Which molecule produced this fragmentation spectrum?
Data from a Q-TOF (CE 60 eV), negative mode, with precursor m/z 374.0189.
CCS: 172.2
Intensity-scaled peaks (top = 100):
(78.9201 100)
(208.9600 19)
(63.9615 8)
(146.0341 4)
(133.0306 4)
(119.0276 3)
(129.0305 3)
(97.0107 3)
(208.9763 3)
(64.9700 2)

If [M-H]- is correct, the neutral compound is 374.0189 + 1.0073 = 375.0262 Da.
The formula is C13H18BrN3O3S (+2.5 ppm, RDBE 6).
Main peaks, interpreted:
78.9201 Br-, loss of C13H17N3O3S; bromide
63.9615 O2S-, loss of C13H17BrN3O
What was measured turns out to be COC(CS(=O)(=O)Nc1ncc2[nH]ccc2c1Br)C(C)C, i.e. C13H18BrN3O3S.
